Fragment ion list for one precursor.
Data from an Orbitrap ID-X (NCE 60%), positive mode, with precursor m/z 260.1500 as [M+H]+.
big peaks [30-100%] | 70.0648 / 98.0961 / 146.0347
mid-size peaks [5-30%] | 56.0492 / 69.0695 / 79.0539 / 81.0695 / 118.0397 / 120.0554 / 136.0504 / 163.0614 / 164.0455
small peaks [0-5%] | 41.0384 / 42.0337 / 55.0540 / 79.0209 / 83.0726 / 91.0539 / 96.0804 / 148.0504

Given [M+H]+, one obtains M = 260.1500 - 1.0073 = 259.1427 Da.
5 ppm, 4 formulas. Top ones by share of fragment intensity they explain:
C13H25NS2 -0.5 ppm, 71%
C13H17N5O -2.3 ppm, 97%
C8H17F4N5 +2.8 ppm, 59%
C12H21NO5 +2.9 ppm, 66%
Checked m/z 146.0347 again - fits C7H4N3O+ under C13H17N5O, nothing fits under C13H25NS2.
The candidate C13H17N5O wins on explained fragment intensity; error -2.3 ppm, RDBE 8.
Top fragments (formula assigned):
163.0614 C7H7N4O+, loss of C6H11N
146.0347 C7H4N3O+, loss of C6H14N2
118.0397 C6H4N3+, loss of C7H14N2O
98.0961 C6H12N+, loss of C7H6N4O
81.0695 C6H9+, loss of C7H9N5O
70.0648 C4H8N+, loss of C9H10N4O
56.0492 C3H6N+, loss of C10H12N4O
Substructure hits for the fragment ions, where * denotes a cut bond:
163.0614 *NC(=O)c1cnc2nccn2c1
146.0347 *C(=O)c1cnc2nccn2c1
118.0397 *c1cnc2nccn2c1
98.0961 *C1CCCNC1C
Formula C13H17N5O - structure CC1NCCCC1NC(=O)c1cnc2nccn2c1.
